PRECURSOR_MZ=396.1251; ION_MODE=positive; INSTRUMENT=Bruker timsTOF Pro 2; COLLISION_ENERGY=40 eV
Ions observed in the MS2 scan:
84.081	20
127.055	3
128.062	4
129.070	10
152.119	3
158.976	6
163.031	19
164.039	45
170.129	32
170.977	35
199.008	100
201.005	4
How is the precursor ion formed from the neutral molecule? [M+H]+. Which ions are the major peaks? 199.008 C10H9Cl2+; 170.977 C8H5Cl2+; 164.039 C10H9Cl+. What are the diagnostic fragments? 84.081 = tetrahydropyridinium (piperidine type). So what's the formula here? C19H23Cl2N3O2. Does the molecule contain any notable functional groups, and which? amide, urea, benzene ring, piperidine, aryl chloride. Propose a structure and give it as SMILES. O=C1NCCN1C1CCCN(C(=O)C2(c3ccc(Cl)c(Cl)c3)CCC2)C1. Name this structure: 1-{1-[1-(3,4-dichlorophenyl)cyclobutanecarbonyl]piperidin-3-yl}imidazolidin-2-one.
